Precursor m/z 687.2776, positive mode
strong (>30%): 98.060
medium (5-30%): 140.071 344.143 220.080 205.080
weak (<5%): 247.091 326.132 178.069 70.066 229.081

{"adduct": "[2M+H]+", "formula": "C18H21N3O2S", "precursor_ion": "C36H43N6O4S2+", "fragments": "326.132 C18H20N3OS+; 247.091 C13H15N2OS+; 205.080 C11H13N2S+; 140.071 C7H10NO2+; 98.060 C5H8NO+", "rdbe": "10", "smiles": "O=C(CC1CCCC(=O)N1)Nc1nc2c3c(ccc2s1)CCCC3", "instrument": "Bruker timsTOF Pro 2", "collision_energy": "60 eV", "ccs": "248.4"}
